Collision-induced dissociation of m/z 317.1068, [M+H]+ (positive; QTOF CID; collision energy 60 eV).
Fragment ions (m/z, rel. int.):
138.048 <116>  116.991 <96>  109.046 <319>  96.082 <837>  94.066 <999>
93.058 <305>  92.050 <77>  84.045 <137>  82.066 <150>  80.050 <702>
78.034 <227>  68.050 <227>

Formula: C14H18ClFN2O3
Smiles: COC1CC(C(N)=O)N(CCOc2ccc(F)cc2Cl)C1
